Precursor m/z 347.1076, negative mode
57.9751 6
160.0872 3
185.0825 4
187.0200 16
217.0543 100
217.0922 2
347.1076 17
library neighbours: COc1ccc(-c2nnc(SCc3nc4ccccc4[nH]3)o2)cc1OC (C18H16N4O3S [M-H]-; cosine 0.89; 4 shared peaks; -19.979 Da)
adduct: [M-H]-
formula: C18H16N6S
fragments: 217.0543 C10H9N4S-; 187.0200 C9H5N3S-; 185.0825 C10H9N4-
smiles: C(Sc1nnc2n(CC)c3ccccc3n12)c1nc2ccccc2[nH]1
name: 1H-benzimidazol-2-ylmethyl 9-ethyl-9H-[1,2,4]triazolo[4,3-a]benzimidazol-3-yl sulfide
instrument: Orbitrap ID-X
collision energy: NCE 15
